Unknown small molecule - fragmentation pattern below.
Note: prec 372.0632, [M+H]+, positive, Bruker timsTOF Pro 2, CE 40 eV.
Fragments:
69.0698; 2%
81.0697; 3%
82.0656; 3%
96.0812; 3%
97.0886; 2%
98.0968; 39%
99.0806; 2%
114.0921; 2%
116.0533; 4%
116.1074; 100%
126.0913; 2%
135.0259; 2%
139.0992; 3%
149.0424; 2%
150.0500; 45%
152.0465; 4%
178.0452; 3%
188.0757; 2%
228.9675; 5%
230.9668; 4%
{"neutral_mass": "371.0555", "precursor_ion": "C16H23BrNO2S+", "formula": "C16H22BrNO2S", "groups": "amide, alcohol, thioether, benzene ring, pyrrolidine, aryl bromide", "name": "2-[(4-bromo-2,5-dimethylphenyl)sulfanyl]-1-[2-(hydroxymethyl)-3-methylpyrrolidin-1-yl]ethan-1-one", "smiles": "Cc1cc(SCC(=O)N2CCC(C)C2CO)c(C)cc1Br"}
